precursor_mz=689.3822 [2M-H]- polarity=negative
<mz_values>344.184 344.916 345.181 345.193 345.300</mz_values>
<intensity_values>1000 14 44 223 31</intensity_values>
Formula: C20H27NO4
Instrument: Bruker timsTOF Pro 2
Collision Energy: 40 eV
Ccs: 264.8
